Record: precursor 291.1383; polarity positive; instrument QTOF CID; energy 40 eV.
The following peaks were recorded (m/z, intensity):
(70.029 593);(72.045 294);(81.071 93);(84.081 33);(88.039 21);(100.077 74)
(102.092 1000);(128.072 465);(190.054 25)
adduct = [M+H]+
formula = C12H22N2O4S
smiles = CC1COCCN1C(=O)NCC1CCCCS1(=O)=O
